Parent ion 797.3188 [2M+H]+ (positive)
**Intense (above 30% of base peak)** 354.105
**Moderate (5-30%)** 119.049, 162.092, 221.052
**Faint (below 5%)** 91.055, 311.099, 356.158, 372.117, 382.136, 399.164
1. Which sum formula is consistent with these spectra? C21H20F2N4O2
2. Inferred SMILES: CCNC(=O)c1cccc(CNC(=O)c2nn(-c3c(F)cccc3F)cc2C)c1
3. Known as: 1-(2,6-difluorophenyl)-N-{[3-(ethylcarbamoyl)phenyl]methyl}-4-methyl-1H-pyrazole-3-carboxamide
4. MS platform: Bruker timsTOF Pro 2
5. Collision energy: 60 eV
6. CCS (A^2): 260.7
